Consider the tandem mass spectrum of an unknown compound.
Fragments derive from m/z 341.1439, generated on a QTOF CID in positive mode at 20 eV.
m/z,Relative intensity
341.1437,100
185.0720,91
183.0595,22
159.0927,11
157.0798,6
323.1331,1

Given [M+H]+, one obtains M = 341.1439 - 1.0073 = 340.1366 Da.
Q: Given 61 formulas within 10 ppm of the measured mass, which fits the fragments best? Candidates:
C19H26Cl2O +1.6 ppm, 100%
C18H26ClO2P +2.1 ppm, 100%
C18H20N4OS +2.5 ppm, 100%
Equally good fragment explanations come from C18H20N4OS and C19H26Cl2O. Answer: C18H20N4OS, with +2.5 ppm error and RDBE 11.
Explained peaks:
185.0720 C11H9N2O+, loss of C7H12N2S
183.0595 C8H11N2OS+, loss of C10H10N2
159.0927 C10H11N2+, loss of C8H10N2OS
157.0798 C7H13N2S+, loss of C11H8N2O
Putative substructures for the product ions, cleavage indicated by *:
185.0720 *C(=O)c1cccn1Cc1ccncc1
183.0595 *C(=O)Nc1nc(C(C)CC)cs1
159.0927 *c1cccn1Cc1ccncc1
157.0798 *Nc1nc(C(C)CC)cs1
The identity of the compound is CCC(C)c1csc(NC(=O)c2cccn2Cc2ccncc2)n1, formula C18H20N4OS.
